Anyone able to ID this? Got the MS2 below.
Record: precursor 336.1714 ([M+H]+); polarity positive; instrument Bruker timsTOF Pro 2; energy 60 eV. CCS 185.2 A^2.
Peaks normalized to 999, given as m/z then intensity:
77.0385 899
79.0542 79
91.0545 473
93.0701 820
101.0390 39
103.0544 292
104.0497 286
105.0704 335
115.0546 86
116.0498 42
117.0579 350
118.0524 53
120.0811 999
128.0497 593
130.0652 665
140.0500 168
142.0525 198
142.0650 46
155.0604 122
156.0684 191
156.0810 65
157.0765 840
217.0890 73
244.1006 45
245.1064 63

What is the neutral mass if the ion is [M+H]+? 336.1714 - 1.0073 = 335.1641 Da.
Accurate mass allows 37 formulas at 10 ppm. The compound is C20H21N3O2 (+2.2 ppm, 12 rings plus double bonds).
Key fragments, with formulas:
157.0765 C10H9N2+, loss of C10H13NO2
130.0652 C9H8N+, loss of C11H14N2O2
128.0497 C9H6N+, loss of C11H16N2O2
120.0811 C8H10N+, loss of C12H12N2O2
117.0579 C8H7N+, loss of C12H15N2O2
105.0704 C8H9+, loss of C12H13N3O2
93.0701 C7H9+, loss of C13H13N3O2
91.0545 C7H7+, loss of C13H15N3O2; benzyl/tropylium
77.0385 C6H5+, loss of C14H17N3O2; phenyl
Substructures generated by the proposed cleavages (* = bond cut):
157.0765 *Cc1cnn(-c2ccccc2)c1
120.0811 *Cc1ccccc1CN*
117.0579 *Cc1ccccc1CN*
105.0704 *Cc1ccccc1C*
Our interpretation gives N-{[2-(methoxymethyl)phenyl]methyl}-2-(1-phenyl-1H-pyrazol-4-yl)acetamide (C20H21N3O2): COCc1ccccc1CNC(=O)Cc1cnn(-c2ccccc2)c1
